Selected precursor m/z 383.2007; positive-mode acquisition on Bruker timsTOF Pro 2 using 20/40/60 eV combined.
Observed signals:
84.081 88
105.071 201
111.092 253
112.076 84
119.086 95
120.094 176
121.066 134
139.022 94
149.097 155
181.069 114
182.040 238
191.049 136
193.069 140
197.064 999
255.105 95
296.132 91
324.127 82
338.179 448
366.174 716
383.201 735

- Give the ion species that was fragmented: [M+H]+
- What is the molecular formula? C19H30N2O4S
- Resolved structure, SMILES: CCCOc1cc(C)c(C(C)C)cc1S(=O)(=O)N1CCC(C(N)=O)CC1
